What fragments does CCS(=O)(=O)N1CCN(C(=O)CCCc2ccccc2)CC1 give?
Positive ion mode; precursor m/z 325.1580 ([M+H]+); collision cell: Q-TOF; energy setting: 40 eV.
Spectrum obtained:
>30%:
91.055; 129.070; 147.081; 179.085
5-30%:
85.077; 86.085; 87.092; 117.070; 119.086; 128.063
<5%:
105.070; 127.055
CCS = 171.4
